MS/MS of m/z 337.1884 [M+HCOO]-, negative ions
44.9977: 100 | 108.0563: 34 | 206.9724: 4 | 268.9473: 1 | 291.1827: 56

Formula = C15H24N4O2
Fragments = 291.1827 C15H23N4O2-, 108.0563 C5H6N3-
Neutral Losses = CH2O2 (formic acid from the adduct) to 291.1827
Groups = amide
Smiles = CC(Cn1cc(C2CC2)nn1)NC(=O)C1(C)CCCOC1
Instrument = Orbitrap ID-X
Collision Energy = NCE 15/20/60 merged
